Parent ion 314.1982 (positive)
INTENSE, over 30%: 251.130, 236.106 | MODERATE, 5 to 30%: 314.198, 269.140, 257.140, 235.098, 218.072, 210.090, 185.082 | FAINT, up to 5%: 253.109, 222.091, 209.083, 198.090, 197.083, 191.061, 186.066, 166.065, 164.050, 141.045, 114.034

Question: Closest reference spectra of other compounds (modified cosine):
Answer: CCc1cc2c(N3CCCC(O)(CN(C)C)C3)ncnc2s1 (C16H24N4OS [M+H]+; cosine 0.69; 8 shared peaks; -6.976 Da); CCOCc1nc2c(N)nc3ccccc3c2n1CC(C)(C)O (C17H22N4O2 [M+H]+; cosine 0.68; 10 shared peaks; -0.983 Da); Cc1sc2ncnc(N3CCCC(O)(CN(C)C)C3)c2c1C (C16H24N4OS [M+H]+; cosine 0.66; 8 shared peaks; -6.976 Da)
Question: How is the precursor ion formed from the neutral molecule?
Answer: [M+H]+
Question: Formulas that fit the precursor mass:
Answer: C14H24FN5O2 (-1.5 ppm), C17H23N5O (+2.1 ppm), C13H28FNO6 (+2.7 ppm), C15H28N3O2P (-3.2 ppm), C9H27N7O3S (+4.2 ppm); 8 CHNOPSFCl formulas within 5 ppm
Question: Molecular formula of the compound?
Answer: C17H23N5O
Question: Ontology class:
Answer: Organoheterocyclic compounds > Quinolines and derivatives > Imidazoquinolines
Question: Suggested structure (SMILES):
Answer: CCNCc1nc2c(N)nc3ccccc3c2n1CC(C)(C)O
Question: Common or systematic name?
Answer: Gardiquimod
Question: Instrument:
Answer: Orbitrap ID-X, MSn scans merged into one pseudo-MS2
Question: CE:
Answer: merged NCE 20/40/45/60
